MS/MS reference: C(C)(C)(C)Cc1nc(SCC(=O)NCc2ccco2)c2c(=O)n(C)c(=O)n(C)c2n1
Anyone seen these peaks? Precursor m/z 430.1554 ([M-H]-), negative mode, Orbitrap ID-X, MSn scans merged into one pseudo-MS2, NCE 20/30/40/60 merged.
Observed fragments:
356.1728 100
250.1019 71
307.1234 44
276.1465 38
430.1560 30
277.1306 30
204.0525 28
259.1200 20
277.0768 19
220.1090 13
72.9751 10
271.1565 10
65.9985 9
64.0066 8
222.1072 8
178.0495 7
